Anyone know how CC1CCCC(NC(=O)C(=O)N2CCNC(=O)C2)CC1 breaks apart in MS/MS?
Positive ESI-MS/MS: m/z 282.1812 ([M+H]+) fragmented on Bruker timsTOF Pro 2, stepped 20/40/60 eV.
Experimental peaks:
* 99.056;30
* 111.115;3
* 115.050;66
* 127.054;4
* 144.077;100
* 172.072;92
* 254.187;8
Collision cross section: 195.6
